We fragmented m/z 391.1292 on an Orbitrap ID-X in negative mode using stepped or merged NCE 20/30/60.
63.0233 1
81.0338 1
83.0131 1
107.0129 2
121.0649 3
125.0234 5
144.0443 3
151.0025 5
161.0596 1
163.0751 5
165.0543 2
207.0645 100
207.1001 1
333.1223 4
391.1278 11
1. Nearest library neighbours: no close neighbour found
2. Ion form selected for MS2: [M-H]-
3. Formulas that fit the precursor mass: C14H25Cl2F3N4O (+1.8 ppm), C22H20N2O5 (-1.9 ppm), C11H21F4N6O3P (+4.1 ppm), C18H16N8O3 (+4.9 ppm); 75 CHNOPSFCl formulas within 5 ppm
4. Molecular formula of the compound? C22H20N2O5
5. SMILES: CC1(C)CC(=O)c2c(O)cc(OCC(=O)Nc3cccc4ncccc34)cc2O1
